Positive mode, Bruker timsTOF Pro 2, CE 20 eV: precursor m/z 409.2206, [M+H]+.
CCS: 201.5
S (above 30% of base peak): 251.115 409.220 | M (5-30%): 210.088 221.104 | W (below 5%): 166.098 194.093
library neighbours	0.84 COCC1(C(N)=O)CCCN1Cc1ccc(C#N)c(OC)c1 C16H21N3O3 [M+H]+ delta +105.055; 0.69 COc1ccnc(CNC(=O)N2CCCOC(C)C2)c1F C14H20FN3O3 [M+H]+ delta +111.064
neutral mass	408.2121
candidate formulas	C18H34ClFN4OS (+1.8 ppm), C18H28N6O5 (+3.0 ppm), C13H26F2N10O3 (-5.9 ppm), C24H31F3S (+8.5 ppm); 83 CHNOPSFCl formulas within 10 ppm
formula	C18H28N6O5
fragments	251.115 C11H15N4O3+; 221.104 C10H13N4O2+
smiles	CCOC(=O)N1CCN(Cc2nc3c(c(=O)n(C)c(=O)n3C)n2CCOC)CC1
